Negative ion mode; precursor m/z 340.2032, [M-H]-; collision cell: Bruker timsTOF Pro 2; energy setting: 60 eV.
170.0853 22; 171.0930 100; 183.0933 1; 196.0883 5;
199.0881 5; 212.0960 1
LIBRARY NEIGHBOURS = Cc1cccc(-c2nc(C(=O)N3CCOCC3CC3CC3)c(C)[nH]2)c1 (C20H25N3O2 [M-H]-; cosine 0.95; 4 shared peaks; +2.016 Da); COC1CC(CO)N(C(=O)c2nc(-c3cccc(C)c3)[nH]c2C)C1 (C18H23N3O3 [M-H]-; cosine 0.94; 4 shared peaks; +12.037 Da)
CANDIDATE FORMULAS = C12H29ClFN7O (-0.4 ppm), C20H27N3O2 (+0.4 ppm), C13H27N9S (-1.6 ppm), C14H32ClN3O4 (+6.9 ppm), C16H33ClFNO3 (-8.3 ppm); 27 CHNOPSFCl formulas within 10 ppm
FORMULA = C20H27N3O2
SMILES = Cc1cccc(-c2nc(C(=O)N3CC(C)(C)OC(C)(C)C3)c(C)[nH]2)c1
